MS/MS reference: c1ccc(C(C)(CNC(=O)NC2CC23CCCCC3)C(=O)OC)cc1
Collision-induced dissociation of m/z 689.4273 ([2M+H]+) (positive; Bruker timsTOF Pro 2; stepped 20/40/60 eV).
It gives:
109.1011 (11, C8H13+), 126.1276 (46, C8H16N+), 194.1196 (9), 345.2178 (100, C20H29N2O3+)
Collision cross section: 258.9
